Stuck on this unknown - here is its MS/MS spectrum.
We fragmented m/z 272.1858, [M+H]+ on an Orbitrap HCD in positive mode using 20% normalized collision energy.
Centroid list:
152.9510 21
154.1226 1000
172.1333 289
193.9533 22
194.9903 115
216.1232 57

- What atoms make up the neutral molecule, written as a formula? C14H25NO4
- Propose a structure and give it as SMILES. CC(C)(C)OC(=O)NCC1(CC(=O)O)CCCCC1
